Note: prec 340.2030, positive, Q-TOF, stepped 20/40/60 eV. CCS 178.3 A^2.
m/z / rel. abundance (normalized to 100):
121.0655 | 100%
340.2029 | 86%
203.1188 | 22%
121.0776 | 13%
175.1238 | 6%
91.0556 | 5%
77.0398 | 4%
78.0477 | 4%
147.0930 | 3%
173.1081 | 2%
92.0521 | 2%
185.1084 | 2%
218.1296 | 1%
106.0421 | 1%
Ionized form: [M+H]+
Proposed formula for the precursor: C20H26N3O2+
Annotated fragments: 203.1188 C12H15N2O+, 175.1238 C11H15N2+, 147.0930 C9H11N2+, 121.0776 C7H9N2+, 121.0655 C8H9O+, 91.0556 C7H7+, 78.0477 C6H6+, 77.0398 C6H5+
Notable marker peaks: 121.0655 = methoxybenzyl, 91.0556 = benzyl/tropylium, 77.0398 = phenyl
Formula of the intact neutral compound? C20H25N3O2
Inferred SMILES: c1cc(CNC(=O)C2CCN(c3cc(C)ccn3)CC2)ccc1OC
